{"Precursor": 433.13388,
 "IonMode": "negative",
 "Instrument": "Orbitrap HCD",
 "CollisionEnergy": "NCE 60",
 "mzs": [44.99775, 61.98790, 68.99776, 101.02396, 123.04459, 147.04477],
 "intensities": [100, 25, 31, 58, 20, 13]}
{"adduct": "[M+HCOO]-", "formula": "C17H24O10", "smiles": "COC(=O)C1=COC(OC2OC(CO)C(O)C(O)C2O)C2C(CO)=CCC12", "name": "Geniposide"}
